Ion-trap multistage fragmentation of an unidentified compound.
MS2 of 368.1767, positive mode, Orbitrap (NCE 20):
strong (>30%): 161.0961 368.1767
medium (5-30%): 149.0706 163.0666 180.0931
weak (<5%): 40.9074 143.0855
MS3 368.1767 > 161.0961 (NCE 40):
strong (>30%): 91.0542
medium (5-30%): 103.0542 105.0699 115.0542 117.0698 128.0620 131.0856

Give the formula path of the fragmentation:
C21H23FN3O2+ -(C10H10FN3O)-> C11H13O+
Adduct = [M+H]+
Formula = C21H22FN3O2
Smiles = c1ccccc1C1(C(=O)NCc2nc3cc(F)ccc3n2C)CCOCC1
